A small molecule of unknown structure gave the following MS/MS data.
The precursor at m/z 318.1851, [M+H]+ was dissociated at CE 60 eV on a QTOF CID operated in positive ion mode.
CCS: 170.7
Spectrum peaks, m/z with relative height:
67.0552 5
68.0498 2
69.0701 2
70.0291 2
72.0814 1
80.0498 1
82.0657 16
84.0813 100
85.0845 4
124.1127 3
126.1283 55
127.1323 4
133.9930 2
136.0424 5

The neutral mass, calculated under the [M+H]+ assumption, is 318.1851 - 1.0073 = 317.1778 Da.
Taking C14H27N3O3S from the 20 candidates at 10 ppm (+1.6 ppm error, RDBE 3).
Assigned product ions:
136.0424 C4H10NO2S+, loss of C10H18N2O
126.1283 C8H16N+, loss of C6H12N2O3S
84.0813 C5H10N+, loss of C9H18N2O3S; tetrahydropyridinium (piperidine type)
82.0657 C5H8N+, loss of C9H20N2O3S
67.0552 C5H7+, loss of C9H21N3O3S
Product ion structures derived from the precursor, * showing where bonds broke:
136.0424 *N1CCS(=O)(=O)CC1
126.1283 *C1CCN(C(C)C)CC1
82.0657 *C1CCN(*)CC1
Structure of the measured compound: N-methyl-1,1-dioxo-N-[1-(propan-2-yl)piperidin-4-yl]-1lambda6-thiomorpholine-4-carboxamide, C14H27N3O3S, CC(C)N1CCC(N(C)C(=O)N2CCS(=O)(=O)CC2)CC1.
